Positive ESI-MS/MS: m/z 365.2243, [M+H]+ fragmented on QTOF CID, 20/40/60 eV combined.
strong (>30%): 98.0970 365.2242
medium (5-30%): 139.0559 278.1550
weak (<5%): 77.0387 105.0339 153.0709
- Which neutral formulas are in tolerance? C20H29FN2O3 (+2.2 ppm), C20H29F5 (-5.3 ppm), C15H27F3N6O (-7.7 ppm); 35 CHNOPSFCl formulas within 10 ppm
- Formula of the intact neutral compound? C20H29FN2O3
- MS2 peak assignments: 278.1550 C16H21FNO2+; 139.0559 C8H8FO+; 98.0970 C6H12N+
- What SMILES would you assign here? COc1ccc(CCC(=O)N2CCC(CN3CCOCC3)CC2)cc1F
